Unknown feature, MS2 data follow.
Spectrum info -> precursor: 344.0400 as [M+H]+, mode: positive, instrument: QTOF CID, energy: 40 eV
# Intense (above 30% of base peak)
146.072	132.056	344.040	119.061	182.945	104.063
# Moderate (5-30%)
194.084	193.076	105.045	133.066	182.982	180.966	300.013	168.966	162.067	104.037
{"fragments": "146.072 C8H8N3+, 132.056 C7H6N3+, 119.061 C7H7N2+", "formula": "C16H14BrN3O", "rdbe": "11", "groups": "aniline nitrogen, nitrile, benzene ring, pyridine, morpholine, aryl bromide", "smiles": "N#Cc1ccc(N2CCOC(c3cccc(Br)c3)C2)cn1"}
